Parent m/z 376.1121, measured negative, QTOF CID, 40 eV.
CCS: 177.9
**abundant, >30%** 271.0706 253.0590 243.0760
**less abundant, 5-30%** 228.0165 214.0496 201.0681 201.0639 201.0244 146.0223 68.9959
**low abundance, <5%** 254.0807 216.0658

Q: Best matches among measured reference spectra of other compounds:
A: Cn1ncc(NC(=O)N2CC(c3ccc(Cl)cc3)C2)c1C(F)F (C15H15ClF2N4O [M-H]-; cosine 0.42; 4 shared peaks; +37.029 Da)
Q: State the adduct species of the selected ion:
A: [M+HCOO]-
Q: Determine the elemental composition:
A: C14H16F3N3O3
Q: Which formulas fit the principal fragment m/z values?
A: 271.0706 C12H10F3N2O2-; 254.0807 C13H11F3NO-; 253.0590 C12H8F3N2O-; 243.0760 C11H10F3N2O-; 214.0496 C10H7F3NO-; 201.0639 C9H8F3N2-; 146.0223 C6H3F3N-; 68.9959 CF3-
Q: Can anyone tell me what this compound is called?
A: 2-{3-hydroxy-1-[6-(trifluoromethyl)pyridine-2-carbonyl]piperidin-3-yl}acetamide
Q: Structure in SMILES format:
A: C1N(C(=O)c2cccc(C(F)(F)F)n2)CCCC1(O)CC(N)=O
